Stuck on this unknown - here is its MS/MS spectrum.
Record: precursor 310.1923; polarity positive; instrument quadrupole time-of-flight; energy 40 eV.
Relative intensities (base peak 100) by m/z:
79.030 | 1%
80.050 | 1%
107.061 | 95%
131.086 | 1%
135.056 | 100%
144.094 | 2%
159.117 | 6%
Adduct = [M+H]+
Formula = C19H23N3O
Smiles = Cc1ccc(C2CCCN2C(=O)CCc2ncccn2)cc1C
